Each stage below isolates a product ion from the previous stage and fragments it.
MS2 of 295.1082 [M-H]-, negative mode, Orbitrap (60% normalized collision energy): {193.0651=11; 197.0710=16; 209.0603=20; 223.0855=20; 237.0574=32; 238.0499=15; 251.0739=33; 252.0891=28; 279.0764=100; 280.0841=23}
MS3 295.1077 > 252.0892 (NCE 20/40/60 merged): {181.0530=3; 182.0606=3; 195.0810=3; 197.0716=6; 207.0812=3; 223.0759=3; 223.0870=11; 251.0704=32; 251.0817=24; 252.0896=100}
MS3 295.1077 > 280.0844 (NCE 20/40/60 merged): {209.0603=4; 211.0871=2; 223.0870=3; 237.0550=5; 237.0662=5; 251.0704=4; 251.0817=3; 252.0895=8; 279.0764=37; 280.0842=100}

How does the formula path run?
C17H15N2O3- -(C2H3O)-> C15H12N2O2-
C17H15N2O3- -(CH3)-> C16H12N2O3-
FORMULA	C17H16N2O3
SMILES	COc1ccc(-c2c(-c3ccc(O)cc3O)n[nH]c2C)cc1
